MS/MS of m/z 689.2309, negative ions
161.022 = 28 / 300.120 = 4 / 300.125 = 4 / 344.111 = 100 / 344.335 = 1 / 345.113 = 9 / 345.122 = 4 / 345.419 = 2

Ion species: [2M-H]-. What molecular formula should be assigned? C16H18F3NO4. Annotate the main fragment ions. 161.022 C7H4F3O-. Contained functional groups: carboxylic acid; amide; benzene ring; piperidine; trifluoromethyl. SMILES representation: CC(Oc1ccccc1C(F)(F)F)C(=O)N1CCCC(C(=O)O)C1. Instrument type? Bruker timsTOF Pro 2. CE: 20/40/60 eV combined. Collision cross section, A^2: 250.0.
